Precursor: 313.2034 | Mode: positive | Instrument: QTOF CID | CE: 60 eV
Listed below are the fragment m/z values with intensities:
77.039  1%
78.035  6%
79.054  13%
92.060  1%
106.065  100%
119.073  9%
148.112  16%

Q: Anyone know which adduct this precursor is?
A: [M+H]+
Q: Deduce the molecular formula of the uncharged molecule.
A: C18H24N4O
Q: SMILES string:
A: CCCNc1ccc(CNC(=O)NC(C)c2ccccn2)cc1
Q: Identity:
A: 3-{[4-(propylamino)phenyl]methyl}-1-[1-(pyridin-2-yl)ethyl]urea
